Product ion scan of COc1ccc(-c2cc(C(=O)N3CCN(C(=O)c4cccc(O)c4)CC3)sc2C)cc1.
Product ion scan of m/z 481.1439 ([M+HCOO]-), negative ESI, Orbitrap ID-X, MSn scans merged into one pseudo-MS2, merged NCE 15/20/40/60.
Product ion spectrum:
strong (>30%): 187.0221 188.0299 203.0532 435.1384
medium (5-30%): 41.9983 44.9977 56.9803 93.0344 132.0453 162.0558 188.0712 203.0822 231.0771 272.0748 299.0855
weak (<5%): 135.0451
